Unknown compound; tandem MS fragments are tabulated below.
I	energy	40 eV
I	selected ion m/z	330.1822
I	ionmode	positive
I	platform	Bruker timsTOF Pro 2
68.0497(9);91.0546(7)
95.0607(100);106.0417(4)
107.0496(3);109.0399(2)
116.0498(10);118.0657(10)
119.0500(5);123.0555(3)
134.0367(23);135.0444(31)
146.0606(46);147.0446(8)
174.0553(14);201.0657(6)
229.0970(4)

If [M+H]+ is correct, the neutral compound is 330.1822 - 1.0073 = 329.1749 Da.
Note: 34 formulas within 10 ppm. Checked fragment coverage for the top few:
C18H23N3O3 +3.0 ppm, 95%
C12H24N7O2P +6.1 ppm, 95%
C11H20FN9O2 +7.7 ppm, 94%
Fragment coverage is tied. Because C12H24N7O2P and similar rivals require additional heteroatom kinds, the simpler C18H23N3O3 is chosen (+3.0 ppm; RDBE 9).
Assigned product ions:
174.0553 C10H8NO2+, loss of C8H16N2O
147.0446 C9H7O2+, loss of C9H17N3O
146.0606 C9H8NO+, loss of C9H16N2O2
135.0444 C8H7O2+, loss of C10H17N3O
118.0657 C8H8N+, loss of C10H16N2O3
116.0498 C8H6N+, loss of C10H18N2O3
95.0607 C5H7N2+, loss of C13H17NO3
91.0546 C7H7+, loss of C11H17N3O3
68.0497 C4H6N+, loss of C14H18N2O3
Formula C18H23N3O3 - structure Cc1ccc(OCc2nc(C3CC3)no2)c(C(=O)NCC(C)C)c1.
